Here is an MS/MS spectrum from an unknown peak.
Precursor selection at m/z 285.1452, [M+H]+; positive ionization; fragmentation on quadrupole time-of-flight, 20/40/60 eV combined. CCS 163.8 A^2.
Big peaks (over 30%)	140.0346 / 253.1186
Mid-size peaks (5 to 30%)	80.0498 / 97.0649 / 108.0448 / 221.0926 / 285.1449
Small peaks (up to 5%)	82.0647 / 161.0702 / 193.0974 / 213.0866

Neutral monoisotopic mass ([M+H]+): 285.1452 - 1.0073 = 284.1379 Da
Mass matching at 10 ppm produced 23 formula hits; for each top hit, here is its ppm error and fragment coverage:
C12H26FO2PS +1.4 ppm, 64%
C13H20N2O5 +2.5 ppm, 85%
C11H22F2N2O2S +3.2 ppm, 88%
C8H21ClN6O3 +5.5 ppm, 63%
Fragment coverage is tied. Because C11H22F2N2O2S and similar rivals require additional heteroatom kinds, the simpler C13H20N2O5 is chosen (+2.5 ppm; RDBE 5).
Reading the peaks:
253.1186 C12H17N2O4+, loss of methanol (CH4O)
221.0926 C11H13N2O3+, loss of C2H8O2
140.0346 C6H6NO3+, loss of C7H15NO2
108.0448 C6H6NO+, loss of C7H15NO4
97.0649 C6H9O+, loss of C7H12N2O4
Fragment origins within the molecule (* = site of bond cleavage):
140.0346 *C(=O)c1cc(COC)on1
Record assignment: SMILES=COCc1cc(C(=O)N2CC(OC)CC2COC)no1; formula=C13H20N2O5
